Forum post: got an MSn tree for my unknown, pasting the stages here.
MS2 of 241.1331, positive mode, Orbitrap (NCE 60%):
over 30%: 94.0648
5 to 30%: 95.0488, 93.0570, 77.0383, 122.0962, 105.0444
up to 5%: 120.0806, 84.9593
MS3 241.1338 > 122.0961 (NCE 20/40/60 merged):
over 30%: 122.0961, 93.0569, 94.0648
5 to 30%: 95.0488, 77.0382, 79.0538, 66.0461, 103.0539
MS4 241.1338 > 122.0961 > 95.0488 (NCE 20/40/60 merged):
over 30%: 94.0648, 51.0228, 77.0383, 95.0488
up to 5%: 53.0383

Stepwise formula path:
C15H17N2O+ -(C7H5NO)-> C8H12N+
Q: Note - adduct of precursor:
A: [M+H]+
Q: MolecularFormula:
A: C15H16N2O
Q: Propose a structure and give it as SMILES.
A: CCc1ccc(NC(=O)Nc2ccccc2)cc1
Q: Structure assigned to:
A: INH14
